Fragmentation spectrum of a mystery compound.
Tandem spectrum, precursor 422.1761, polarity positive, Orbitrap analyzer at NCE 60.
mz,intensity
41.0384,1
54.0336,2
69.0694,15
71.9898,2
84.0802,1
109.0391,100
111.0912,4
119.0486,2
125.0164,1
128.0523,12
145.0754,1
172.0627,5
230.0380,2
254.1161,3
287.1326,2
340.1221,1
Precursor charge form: [M+H]+. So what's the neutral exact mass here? 421.1685. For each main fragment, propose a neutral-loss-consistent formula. 109.0391 C5H5N2O+; 69.0694 C5H9+. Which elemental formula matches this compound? C21H23N7OS. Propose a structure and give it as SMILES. c1cnn(C)c1C(=O)Nc1c(-c2cccc(C)c2)nc2sc(N3CCCCC3)nn12.
